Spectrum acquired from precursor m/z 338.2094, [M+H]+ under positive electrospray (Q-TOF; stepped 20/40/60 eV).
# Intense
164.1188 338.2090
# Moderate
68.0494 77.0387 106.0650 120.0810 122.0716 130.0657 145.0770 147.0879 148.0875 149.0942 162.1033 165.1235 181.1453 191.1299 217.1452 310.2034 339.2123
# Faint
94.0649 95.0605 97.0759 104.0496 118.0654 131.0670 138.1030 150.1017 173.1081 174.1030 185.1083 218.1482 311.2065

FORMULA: C18H23N7
SMILES: CC(C)c1nc2n(n1)CC(NCc1cn(-c3ccccc3)nn1)CC2
